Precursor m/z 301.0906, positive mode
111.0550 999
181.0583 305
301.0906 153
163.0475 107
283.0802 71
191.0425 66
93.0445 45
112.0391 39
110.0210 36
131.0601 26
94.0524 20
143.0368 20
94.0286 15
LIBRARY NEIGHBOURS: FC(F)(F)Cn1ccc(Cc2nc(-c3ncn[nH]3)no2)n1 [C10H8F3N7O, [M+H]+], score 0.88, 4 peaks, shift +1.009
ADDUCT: [M+H]+
CANDIDATE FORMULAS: C12H11F3N4O2 (-0.3 ppm), C7H17FN6O2S2 (-1.7 ppm), C13H15F2N2O2P (-2.0 ppm), C14H15ClF2N2O (-2.6 ppm); 26 CHNOPSFCl formulas within 5 ppm
FORMULA: C12H11F3N4O2
FRAGMENTS: 283.0802 C12H10F3N4O+; 163.0475 C6H6F3N2+; 111.0550 C5H7N2O+
SMILES: O=C(Cc1ccn(CC(F)(F)F)n1)Nc1ncccc1O
INSTRUMENT: Orbitrap ID-X
COLLISION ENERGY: NCE 20/30/60 merged
